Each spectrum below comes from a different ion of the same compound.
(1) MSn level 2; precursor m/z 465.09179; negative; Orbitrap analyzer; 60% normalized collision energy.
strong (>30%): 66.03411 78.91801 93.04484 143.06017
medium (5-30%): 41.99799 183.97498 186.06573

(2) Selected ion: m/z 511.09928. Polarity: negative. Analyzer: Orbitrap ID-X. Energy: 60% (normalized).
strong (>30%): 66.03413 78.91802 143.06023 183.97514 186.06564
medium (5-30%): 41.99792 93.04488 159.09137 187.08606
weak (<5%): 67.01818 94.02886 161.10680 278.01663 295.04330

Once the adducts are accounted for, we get 466.0991 from 465.09179 as [M-H]-, 466.1011 from 511.09928 as [M+HCOO]-.
Formula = C23H23BrN4O2
Fragments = from the [M-H]- precursor, 183.97498 C7H7BrN-, 143.06017 C9H7N2-, 93.04484 C5H5N2-, 78.91801 Br-, 66.03411 C4H4N-
Class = Piperidines / N-acylpiperidines
Name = N-(4-BROMO-2-METHYLPHENYL)-1-[1-(PYRIDIN-3-YL)-1H-PYRROLE-2-CARBONYL]PIPERIDINE-4-CARBOXAMIDE
Smiles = Cc1cc(Br)ccc1NC(=O)C1CCN(C(=O)c2cccn2-c2cccnc2)CC1
